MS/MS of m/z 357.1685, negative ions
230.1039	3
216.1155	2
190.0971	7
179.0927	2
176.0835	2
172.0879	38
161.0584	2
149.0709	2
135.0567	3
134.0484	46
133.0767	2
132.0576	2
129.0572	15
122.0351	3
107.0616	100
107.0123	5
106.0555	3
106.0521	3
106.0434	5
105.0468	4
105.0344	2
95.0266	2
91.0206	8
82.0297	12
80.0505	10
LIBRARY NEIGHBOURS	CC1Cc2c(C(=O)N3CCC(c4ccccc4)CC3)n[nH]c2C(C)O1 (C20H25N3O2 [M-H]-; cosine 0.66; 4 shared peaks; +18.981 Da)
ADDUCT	[M-H]-
FORMULA	C17H22N6O3
RDBE	10
GROUPS	amide; lactam; piperazine; pyrazole
SMILES	CC1Cc2c(C(=O)N3CCN(c4cnn(C)c4)C(=O)C3)n[nH]c2C(C)O1
INSTRUMENT	Bruker timsTOF Pro 2
COLLISION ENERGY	60 eV
CCS	195.6
